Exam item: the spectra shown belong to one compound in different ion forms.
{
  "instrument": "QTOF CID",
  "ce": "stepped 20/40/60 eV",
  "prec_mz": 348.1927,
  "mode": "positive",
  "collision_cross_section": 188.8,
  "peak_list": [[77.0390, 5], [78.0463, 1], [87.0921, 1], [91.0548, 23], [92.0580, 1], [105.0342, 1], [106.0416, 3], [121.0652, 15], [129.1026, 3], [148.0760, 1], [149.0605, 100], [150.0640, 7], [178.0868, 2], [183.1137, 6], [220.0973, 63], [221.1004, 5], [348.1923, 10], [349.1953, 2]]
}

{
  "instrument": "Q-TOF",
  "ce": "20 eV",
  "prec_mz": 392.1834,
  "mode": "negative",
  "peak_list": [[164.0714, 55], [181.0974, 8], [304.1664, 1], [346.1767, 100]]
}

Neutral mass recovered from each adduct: 347.1854 from 348.1927 as [M+H]+, 347.1852 from 392.1834 as [M+HCOO]-.
Q: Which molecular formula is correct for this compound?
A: C18H25N3O4
Q: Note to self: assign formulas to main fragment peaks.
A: from the [M+HCOO]- precursor, 346.1767 C18H24N3O4-, 181.0974 C9H13N2O2-, 164.0714 C9H10NO2-
Q: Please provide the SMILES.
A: O=C(CCNC(=O)c1ccc(C)c(OC)c1)N1CCN(C(C)=O)CC1
Q: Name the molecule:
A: N-[3-(4-acetylpiperazin-1-yl)-3-oxopropyl]-3-methoxy-4-methylbenzamide
